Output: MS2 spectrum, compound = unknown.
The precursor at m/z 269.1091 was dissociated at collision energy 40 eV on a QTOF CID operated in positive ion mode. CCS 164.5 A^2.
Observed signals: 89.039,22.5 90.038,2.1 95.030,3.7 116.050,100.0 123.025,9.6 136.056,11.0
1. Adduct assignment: [M+H]+
2. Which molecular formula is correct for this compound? C16H13FN2O
3. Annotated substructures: amide, nitrile, benzene ring, aryl fluoride
4. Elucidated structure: c1ccc(C(=O)N(C)Cc2cccc(C#N)c2)c(F)c1
